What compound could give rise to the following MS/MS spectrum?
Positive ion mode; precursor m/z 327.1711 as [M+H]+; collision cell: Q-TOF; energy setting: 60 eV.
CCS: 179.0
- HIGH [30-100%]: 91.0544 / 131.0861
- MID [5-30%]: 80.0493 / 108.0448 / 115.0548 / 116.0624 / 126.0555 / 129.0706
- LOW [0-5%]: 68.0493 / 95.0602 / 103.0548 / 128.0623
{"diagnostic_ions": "91.0544 = benzyl/tropylium", "formula": "C19H22N2O3", "rdbe": "10", "smiles": "O=C(CC1CCCc2ccccc21)N1CC(c2cc(CO)on2)C1"}
